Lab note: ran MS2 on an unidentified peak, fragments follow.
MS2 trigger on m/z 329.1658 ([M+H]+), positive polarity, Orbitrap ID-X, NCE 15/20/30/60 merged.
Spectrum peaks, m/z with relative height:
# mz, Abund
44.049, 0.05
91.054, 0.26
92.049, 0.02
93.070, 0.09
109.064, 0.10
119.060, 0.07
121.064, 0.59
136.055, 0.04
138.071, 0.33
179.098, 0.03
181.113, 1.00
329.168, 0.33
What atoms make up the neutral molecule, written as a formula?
C19H21FN2O2
Predicted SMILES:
COc1ccccc1CC(=O)N1CCN(c2ccc(F)cc2)CC1
